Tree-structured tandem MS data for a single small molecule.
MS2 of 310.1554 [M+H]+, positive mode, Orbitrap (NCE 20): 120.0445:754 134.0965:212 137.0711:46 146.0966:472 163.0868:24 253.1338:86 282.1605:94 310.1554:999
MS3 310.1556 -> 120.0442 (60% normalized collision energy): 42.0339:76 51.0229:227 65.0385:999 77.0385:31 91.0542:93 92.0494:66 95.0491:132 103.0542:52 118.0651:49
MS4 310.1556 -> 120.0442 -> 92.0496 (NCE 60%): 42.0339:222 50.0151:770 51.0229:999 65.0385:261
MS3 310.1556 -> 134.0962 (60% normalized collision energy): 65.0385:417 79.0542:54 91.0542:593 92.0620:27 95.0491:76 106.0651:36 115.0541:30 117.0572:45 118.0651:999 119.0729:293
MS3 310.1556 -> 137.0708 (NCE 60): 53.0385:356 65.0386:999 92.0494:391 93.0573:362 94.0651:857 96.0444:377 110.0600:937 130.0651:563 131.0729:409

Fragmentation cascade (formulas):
C18H20N3O2+ -(C11H14N2O)-> C7H6NO+ -(CO)-> C6H6N+
C18H20N3O2+ -(C9H8N2O2)-> C9H12N+
C18H20N3O2+ -(C11H11NO)-> C7H9N2O+
Which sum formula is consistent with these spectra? C18H19N3O2
What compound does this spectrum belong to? 1-(4-methylphenyl)-4-(6-methylpyridine-3-carbonyl)piperazin-2-one
Output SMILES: Cc1ccc(N2CCN(C(=O)c3ccc(C)nc3)CC2=O)cc1
